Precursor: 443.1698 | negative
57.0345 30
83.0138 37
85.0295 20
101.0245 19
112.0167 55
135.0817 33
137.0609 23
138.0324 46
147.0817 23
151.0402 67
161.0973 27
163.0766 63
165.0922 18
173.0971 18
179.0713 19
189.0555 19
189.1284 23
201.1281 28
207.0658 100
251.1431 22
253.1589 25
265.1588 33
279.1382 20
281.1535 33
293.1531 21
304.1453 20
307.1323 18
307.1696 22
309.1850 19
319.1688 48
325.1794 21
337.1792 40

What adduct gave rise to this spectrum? [M-H]-. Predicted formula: C24H28O8. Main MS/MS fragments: 319.1688 C22H23O2-; 207.0658 C11H11O4-; 163.0766 C10H11O2-; 151.0402 C8H7O3-; 112.0167 C5H4O3-. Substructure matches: lactone, ketone, alcohol. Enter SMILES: CC1OC2OC(=O)C3(C)CC4=C(CO)C5=C(CC(=O)C4(C)C(C1=O)C23)C(C)(C)OC(=O)C5. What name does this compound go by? Purpurogenolide E. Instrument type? Orbitrap ID-X. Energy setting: NCE 45.
